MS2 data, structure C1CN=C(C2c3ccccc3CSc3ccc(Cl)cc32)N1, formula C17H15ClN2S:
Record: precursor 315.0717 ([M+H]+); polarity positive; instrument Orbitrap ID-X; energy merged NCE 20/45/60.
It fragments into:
44.0495 11 C2H6N+
178.0780 6 C14H10+
210.0501 19 C14H10S+
212.0390 56 C14H9Cl+
213.0467 7 C14H10Cl+
245.0189 51 C14H10ClS+
315.0719 100 C17H16ClN2S+
